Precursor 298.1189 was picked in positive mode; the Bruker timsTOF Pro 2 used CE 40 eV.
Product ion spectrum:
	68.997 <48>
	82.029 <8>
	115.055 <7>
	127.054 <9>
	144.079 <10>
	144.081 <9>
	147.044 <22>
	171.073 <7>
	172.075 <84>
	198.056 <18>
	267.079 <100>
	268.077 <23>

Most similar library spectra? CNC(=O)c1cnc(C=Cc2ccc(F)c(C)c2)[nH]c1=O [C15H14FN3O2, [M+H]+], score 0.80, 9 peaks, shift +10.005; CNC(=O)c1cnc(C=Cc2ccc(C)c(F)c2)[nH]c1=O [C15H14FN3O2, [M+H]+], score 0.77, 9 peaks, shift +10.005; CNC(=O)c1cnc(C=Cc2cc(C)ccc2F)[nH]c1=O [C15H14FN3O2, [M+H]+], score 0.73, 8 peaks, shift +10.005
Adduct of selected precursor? [M+H]+
Candidate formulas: C8H17ClFN7O2 (0.0 ppm), C16H15N3O3 (+0.9 ppm), C13H19ClF3NO (+3.0 ppm), C14H14F3N3O (+9.2 ppm); 33 CHNOPSFCl formulas within 10 ppm
Composition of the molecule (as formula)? C16H15N3O3
Determine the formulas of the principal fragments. 267.079 C15H11N2O3+; 127.054 C10H7+; 115.055 C9H7+
Assigned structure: CNC(=O)c1cnc(C=Cc2ccc3c(c2)CCO3)[nH]c1=O
